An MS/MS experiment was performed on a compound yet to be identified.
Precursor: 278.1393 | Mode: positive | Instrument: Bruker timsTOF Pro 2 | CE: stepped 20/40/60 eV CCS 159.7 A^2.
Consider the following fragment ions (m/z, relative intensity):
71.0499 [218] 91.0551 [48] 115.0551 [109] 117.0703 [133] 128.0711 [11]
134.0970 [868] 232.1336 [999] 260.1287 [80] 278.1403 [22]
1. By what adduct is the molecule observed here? [M+H]+
2. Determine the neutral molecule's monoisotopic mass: 277.1314
3. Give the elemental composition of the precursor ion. C15H20NO4+
4. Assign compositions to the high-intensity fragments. 260.1287 C15H18NO3+, 232.1336 C14H18NO2+, 134.0970 C9H12N+, 117.0703 C9H9+, 115.0551 C9H7+, 91.0551 C7H7+, 71.0499 C4H7O+
5. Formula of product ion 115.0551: C9H7+
6. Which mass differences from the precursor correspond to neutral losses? H2O (water) to 260.1287, CH2O2 (formic acid (or H2O + CO)) to 232.1336
7. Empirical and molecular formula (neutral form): C15H19NO4
8. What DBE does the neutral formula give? 7
9. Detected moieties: carboxylic acid; amide; benzene ring
10. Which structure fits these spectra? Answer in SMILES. CC(CNC(=O)C1CCCO1)(C(=O)O)c1ccccc1
